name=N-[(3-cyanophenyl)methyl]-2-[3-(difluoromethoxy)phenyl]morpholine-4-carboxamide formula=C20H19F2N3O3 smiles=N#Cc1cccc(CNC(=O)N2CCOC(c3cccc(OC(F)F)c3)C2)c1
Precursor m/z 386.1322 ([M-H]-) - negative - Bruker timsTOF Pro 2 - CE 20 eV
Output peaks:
Product m/z;Height;annotation
157.0399;28;C9H5N2O-
171.0277;7;C8H5F2O2-
172.0332;17;
185.0418;71;C9H7F2O2-
200.0829;15;C11H10N3O-
228.0846;100;C11H12F2NO2-
386.1312;25;C20H18F2N3O3-
Collision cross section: 191.5
